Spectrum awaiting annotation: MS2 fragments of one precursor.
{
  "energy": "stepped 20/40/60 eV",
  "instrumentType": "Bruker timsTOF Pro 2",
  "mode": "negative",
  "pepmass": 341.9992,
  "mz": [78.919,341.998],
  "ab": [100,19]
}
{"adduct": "[M-H]-", "neutral_mass": "343.0055", "precursor_ion": "C13H13BrNO5-", "fragments": "78.919 Br-", "diagnostic_ions": "78.919 = bromide", "formula": "C13H14BrNO5", "rdbe": "7", "groups": "carboxylic acid; amide; benzene ring; aryl bromide", "smiles": "Cc1c(NC(=O)C2COCCO2)cc(Br)cc1C(=O)O", "name": "5-bromo-3-(1,4-dioxane-2-amido)-2-methylbenzoic acid"}
